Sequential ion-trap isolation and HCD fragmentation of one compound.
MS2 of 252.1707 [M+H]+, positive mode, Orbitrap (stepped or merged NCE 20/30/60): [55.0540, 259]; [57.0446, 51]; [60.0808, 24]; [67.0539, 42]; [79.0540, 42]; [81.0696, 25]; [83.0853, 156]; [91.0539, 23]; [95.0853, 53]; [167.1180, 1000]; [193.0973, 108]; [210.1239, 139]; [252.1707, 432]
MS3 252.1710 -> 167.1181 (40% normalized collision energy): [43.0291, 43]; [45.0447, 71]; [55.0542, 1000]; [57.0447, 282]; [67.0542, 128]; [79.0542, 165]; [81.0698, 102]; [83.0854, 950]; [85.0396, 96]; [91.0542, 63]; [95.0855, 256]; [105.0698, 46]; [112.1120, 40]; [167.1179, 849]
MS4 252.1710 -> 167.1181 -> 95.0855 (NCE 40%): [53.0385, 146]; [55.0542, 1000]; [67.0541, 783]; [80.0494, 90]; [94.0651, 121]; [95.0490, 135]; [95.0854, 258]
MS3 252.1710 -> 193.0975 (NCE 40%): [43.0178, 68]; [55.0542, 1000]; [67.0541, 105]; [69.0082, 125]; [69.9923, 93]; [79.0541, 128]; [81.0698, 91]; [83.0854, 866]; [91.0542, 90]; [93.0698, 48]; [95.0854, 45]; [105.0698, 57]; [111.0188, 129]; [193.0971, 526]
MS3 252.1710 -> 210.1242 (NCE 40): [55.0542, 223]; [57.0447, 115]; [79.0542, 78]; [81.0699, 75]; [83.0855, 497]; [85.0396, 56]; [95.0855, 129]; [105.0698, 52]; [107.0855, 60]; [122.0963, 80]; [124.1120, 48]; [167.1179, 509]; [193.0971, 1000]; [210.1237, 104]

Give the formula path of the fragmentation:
C13H22N3O2+ -(C4H7NO)-> C9H15N2O+
C13H22N3O2+ -(C3H9N)-> C10H13N2O2+
C13H22N3O2+ -(C3H6)-> C10H16N3O2+
{"formula": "C13H21N3O2", "smiles": "CC(C)NC(=O)Nc1cc(C2(C)CCCC2)on1"}
